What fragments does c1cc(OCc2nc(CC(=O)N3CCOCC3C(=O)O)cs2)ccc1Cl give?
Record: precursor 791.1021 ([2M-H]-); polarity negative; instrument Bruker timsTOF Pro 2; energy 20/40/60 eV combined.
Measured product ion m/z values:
395.047:100 130.051:19 126.996:4 238.010:2
Collision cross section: 265.3
